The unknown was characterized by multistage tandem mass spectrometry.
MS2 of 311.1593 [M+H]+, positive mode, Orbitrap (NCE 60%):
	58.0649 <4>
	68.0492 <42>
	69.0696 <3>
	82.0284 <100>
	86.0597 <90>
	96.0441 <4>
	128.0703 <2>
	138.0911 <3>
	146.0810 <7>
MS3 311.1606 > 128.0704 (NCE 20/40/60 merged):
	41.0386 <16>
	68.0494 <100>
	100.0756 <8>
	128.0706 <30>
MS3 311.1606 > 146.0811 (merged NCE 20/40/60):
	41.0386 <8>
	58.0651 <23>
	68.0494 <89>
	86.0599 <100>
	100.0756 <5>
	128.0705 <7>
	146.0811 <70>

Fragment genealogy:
C15H23N2O5+ -(C9H13NO3)-> C6H10NO2+
C15H23N2O5+ -(C9H11NO2)-> C6H12NO3+
FORMULA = C15H22N2O5
SMILES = OC1CC(C(=O)OC)N(C(=O)C(c2cc(C)no2)C(C)C)C1
